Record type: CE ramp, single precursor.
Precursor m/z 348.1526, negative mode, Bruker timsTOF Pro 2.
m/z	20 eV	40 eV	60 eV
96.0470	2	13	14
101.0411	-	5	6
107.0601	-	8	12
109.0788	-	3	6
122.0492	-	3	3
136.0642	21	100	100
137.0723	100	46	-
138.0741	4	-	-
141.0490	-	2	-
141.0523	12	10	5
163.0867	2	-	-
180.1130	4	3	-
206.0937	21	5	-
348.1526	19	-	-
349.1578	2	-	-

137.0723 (C7H9N2O-) rules the low-energy spectrum, and 136.0642 (C7H8N2O-) rules the high-energy one.
1. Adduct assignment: [M-H]-
2. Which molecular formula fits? C18H21F2N3O2
3. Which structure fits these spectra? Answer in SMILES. c1ccc(CC(=O)N2CCOCC2c2c(C)n[nH]c2C)cc1C(F)F
